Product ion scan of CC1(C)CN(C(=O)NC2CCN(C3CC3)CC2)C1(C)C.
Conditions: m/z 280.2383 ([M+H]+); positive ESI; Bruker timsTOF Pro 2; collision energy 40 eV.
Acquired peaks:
strong (>30%): 83.0492 [C5H7O+] 124.1126 [C8H14N+] 167.1188 [C9H15N2O+]
medium (5-30%): 70.0652 [C4H8N+] 82.0653 [C5H8N+] 84.0444 [C4H6NO+] 96.0810 [C6H10N+] 122.0969 [C8H12N+]
weak (<5%): 72.0806 [C4H10N+] 81.0700 [C6H9+] 83.0856 [C6H11+] 84.0809 [C5H10N+] 95.0856 [C7H11+] 125.0717 [C6H9N2O+] 139.0863 [C7H11N2O+] 141.1394 [C8H17N2+]
Ion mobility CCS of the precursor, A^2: 170.0
